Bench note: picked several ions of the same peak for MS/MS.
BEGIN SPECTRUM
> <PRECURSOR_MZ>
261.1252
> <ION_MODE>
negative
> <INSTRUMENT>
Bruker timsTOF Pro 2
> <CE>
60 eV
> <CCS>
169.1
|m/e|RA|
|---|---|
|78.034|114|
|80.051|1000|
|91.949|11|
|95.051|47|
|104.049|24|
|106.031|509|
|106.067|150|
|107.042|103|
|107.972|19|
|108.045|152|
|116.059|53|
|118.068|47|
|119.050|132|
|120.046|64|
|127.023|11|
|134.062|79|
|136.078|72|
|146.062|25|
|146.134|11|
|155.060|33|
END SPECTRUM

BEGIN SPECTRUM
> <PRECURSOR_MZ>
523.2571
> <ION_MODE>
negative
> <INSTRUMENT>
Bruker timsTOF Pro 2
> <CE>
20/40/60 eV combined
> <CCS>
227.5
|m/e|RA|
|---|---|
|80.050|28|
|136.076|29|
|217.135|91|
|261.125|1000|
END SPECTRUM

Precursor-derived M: 262.1325 from 261.1252 as [M-H]-; 262.1322 from 523.2571 as [2M-H]-.
Formula: C14H18N2O3
Fragments: from the [M-H]- precursor, 119.050 C8H7O-, 108.045 C6H6NO-, 106.067 C7H8N-, 106.031 C6H4NO-, 80.051 C5H6N-
Smiles: Cn1cccc1C(=O)N1CCC2(CC1)CC2C(=O)O
